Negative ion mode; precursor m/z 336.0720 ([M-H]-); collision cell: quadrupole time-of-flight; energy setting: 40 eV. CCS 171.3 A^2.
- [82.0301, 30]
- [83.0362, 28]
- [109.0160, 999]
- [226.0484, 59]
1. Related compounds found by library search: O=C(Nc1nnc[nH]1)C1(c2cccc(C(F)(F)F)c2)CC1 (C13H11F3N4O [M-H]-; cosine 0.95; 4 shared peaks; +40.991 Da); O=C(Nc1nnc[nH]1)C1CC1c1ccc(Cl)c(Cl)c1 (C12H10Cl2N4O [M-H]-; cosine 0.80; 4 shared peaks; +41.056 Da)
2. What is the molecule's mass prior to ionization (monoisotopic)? 337.0787
3. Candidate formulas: C14H10F3N5O2 (+1.8 ppm), C19H13ClFN3 (+3.2 ppm), C16H17ClFN3S (-6.8 ppm), C13H12FN5O5 (-8.8 ppm), C13H18Cl2FN3O2 (+9.7 ppm); 83 CHNOPSFCl formulas within 10 ppm
4. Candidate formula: C14H10F3N5O2
5. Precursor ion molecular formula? C14H9F3N5O2-
6. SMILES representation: Cc1onc(-c2ccc(C(F)(F)F)cc2)c1C(=O)Nc1nnc[nH]1
